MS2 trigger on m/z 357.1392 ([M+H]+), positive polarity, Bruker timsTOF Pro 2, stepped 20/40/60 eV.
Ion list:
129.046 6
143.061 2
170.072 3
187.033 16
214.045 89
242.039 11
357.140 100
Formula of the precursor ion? C18H21N4O2S+. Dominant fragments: 242.039 C12H8N3OS+, 214.045 C11H8N3S+, 129.046 C8H5N2+. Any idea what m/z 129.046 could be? C8H5N2+. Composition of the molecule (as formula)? C18H20N4O2S. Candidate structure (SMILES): CN(CC1CCOC1)C(=O)Cn1c(-c2cscn2)nc2ccccc21.
